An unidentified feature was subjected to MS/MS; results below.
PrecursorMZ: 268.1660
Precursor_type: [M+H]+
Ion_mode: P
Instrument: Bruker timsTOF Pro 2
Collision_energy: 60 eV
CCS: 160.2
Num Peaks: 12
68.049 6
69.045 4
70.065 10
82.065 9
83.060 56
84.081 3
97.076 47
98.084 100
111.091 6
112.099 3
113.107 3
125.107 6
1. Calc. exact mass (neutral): 267.1583
2. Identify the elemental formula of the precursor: C13H22N3O3+
3. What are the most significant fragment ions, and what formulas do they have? 125.107 C7H13N2+, 111.091 C6H11N2+, 98.084 C5H10N2+, 97.076 C5H9N2+, 83.060 C4H7N2+, 82.065 C5H8N+, 70.065 C4H8N+, 68.049 C4H6N+
4. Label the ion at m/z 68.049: C4H6N+
5. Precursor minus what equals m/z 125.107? C6H9NO3
6. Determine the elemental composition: C13H21N3O3
7. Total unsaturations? 5
8. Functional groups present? ester, methoxy, tertiary amine, piperazine
9. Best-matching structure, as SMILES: COC(=O)C(C)N1CCN(Cc2cc(C)on2)CC1
